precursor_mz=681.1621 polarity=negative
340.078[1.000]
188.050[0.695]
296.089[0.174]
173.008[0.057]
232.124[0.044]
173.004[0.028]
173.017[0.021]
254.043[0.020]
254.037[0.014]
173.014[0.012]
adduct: [2M-H]-
formula: C14H16FN3O4S
rdbe: 8
groups: carboxylic acid; sulfonamide; benzene ring; pyrazole; aryl fluoride
smiles: CCCn1cc(NS(=O)(=O)c2cc(C(=O)O)cc(F)c2C)cn1
instrument: Bruker timsTOF Pro 2
collision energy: 40 eV
ccs: 240.1
